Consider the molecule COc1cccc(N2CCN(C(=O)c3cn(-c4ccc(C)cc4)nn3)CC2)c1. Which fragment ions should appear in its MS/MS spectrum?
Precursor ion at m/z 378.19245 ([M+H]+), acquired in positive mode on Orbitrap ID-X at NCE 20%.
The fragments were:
BEGIN PEAKS
158.05999 <130>
158.09631 <29>
160.07566 <1000>
162.09134 <20>
191.11788 <327>
193.13352 <62>
217.09736 <149>
219.11302 <45>
243.11293 <37>
307.14408 <48>
378.19194 <48>
END PEAKS
